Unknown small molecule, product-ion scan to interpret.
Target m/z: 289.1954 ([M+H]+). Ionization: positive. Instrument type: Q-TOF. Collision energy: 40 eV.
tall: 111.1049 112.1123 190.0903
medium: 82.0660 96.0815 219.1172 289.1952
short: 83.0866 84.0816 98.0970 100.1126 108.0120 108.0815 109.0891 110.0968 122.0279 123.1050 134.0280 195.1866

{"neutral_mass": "288.1871", "formula": "C14H28N2O2S", "rdbe": "2", "smiles": "CC1CCCCN1CCC1CCN(S(C)(=O)=O)CC1", "name": "1-[2-(1-methanesulfonylpiperidin-4-yl)ethyl]-2-methylpiperidine"}
